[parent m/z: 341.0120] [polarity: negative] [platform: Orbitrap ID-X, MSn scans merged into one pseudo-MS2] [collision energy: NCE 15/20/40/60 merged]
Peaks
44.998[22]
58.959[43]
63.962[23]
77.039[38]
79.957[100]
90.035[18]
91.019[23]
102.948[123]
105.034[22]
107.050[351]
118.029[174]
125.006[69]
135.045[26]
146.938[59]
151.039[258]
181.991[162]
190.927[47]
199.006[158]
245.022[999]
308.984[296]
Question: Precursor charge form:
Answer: [M-H]-
Question: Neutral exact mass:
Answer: 342.0190
Question: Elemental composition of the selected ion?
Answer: C12H10ClN4O4S-
Question: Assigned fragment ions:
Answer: 181.991 C7H4NO3S-; 125.006 C6H5OS-; 107.050 C7H7O-; 79.957 O3S-; 77.039 C6H5-
Question: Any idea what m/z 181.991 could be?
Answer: C7H4NO3S-
Question: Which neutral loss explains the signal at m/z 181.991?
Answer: C5H6ClN3O
Question: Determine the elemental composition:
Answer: C12H11ClN4O4S
Question: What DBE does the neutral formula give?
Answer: 9
Question: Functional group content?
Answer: ester, methoxy, sulfonamide, benzene ring, aryl chloride
Question: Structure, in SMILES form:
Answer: COC(=O)c1ccccc1S(=O)(=O)NNc1ccc(Cl)nn1
